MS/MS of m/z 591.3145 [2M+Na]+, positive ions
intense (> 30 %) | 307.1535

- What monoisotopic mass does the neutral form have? 284.1637
- What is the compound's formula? C16H20N4O
- IHD? 9
- Which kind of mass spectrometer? Bruker timsTOF Pro 2
- Which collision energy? 40 eV
- Collision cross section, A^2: 256.1
